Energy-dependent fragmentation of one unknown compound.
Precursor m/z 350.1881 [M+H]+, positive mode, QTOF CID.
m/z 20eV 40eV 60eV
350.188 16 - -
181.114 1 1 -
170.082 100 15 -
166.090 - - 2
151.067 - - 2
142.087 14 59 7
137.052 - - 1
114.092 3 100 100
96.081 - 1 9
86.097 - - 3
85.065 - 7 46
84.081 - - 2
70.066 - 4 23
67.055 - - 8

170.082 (C8H12NO3+) dominates at low energy and 114.092 (C6H12NO+) at high energy.
Q: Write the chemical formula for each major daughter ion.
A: 170.082 C8H12NO3+, 142.087 C7H12NO2+, 114.092 C6H12NO+, 85.065 C5H9O+, 70.066 C4H8N+
Q: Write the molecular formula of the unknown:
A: C18H24FN3O3
Q: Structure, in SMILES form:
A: CN1CCCN(C(=O)CN2CCCCC(O)C2=O)c2cc(F)ccc21
